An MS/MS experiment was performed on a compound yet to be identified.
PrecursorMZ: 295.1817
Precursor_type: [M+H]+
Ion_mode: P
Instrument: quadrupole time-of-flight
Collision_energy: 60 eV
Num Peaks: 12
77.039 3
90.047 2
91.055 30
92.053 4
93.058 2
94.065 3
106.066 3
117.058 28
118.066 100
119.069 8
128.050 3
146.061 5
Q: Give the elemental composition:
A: C19H22N2O
Q: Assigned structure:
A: CCCCc1ccc(NC(=O)C2CC2c2cccnc2)cc1
Q: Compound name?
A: N-(4-butylphenyl)-2-(pyridin-3-yl)cyclopropane-1-carboxamide
